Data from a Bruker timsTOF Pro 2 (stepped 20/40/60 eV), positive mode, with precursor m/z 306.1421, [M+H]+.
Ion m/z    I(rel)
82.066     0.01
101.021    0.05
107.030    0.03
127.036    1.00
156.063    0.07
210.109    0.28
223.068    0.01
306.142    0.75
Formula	C16H17F2N3O
Smiles	Fc1cccc(F)c1CN1CCC(Oc2cnccn2)CC1
